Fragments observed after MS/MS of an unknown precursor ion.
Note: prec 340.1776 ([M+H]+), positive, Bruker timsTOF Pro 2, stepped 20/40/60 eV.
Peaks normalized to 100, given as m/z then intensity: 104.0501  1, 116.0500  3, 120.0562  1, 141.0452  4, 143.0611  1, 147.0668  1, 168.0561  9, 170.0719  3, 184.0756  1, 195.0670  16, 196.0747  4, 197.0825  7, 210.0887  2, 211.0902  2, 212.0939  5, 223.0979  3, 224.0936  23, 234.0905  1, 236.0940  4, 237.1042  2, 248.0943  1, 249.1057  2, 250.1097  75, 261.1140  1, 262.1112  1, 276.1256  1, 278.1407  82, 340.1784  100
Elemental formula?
C18H21N5O2
Translate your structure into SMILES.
OCCOC1CCCN(c2ncnc3c2ncn3-c2ccccc2)C1
Which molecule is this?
2-{[1-(9-phenyl-9H-purin-6-yl)piperidin-3-yl]oxy}ethan-1-ol
